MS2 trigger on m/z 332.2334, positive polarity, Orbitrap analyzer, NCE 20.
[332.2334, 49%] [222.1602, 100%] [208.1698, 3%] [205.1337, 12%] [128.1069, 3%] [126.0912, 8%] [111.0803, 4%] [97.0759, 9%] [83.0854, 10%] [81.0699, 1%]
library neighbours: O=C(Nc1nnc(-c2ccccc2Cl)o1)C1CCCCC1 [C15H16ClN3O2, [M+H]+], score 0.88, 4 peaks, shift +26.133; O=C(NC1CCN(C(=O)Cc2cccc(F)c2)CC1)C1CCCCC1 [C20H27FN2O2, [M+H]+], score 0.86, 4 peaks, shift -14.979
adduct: [M+H]+
neutral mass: 331.2260
formula: C19H29N3O2
fragments: 222.1602 C12H20N3O+, 208.1698 C13H22NO+, 205.1337 C12H17N2O+, 128.1069 C7H14NO+, 126.0912 C7H12NO+, 111.0803 C7H11O+, 97.0759 C5H9N2+, 83.0854 C6H11+
smiles: O=C(CC1CCCC1)NC1CCC(c2nc(CC3CC3)no2)CC1
